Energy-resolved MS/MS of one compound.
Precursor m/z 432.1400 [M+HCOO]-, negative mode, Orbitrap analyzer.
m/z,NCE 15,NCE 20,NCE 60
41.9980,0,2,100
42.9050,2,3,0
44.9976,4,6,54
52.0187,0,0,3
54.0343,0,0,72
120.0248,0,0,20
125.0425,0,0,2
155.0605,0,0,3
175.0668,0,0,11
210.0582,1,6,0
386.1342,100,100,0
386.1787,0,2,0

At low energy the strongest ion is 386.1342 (C20H21FN3O2S-), but at high energy 41.9980 (CNO-) outgrows it.
Fragments: 386.1342 C20H21FN3O2S-, 54.0343 C3H4N-, 41.9980 CNO-
Formula: C20H22FN3O2S
Smiles: n1c(-c2ccc(F)cc2)cc(C(=O)NCCC(CCO)c2cccs2)n1C
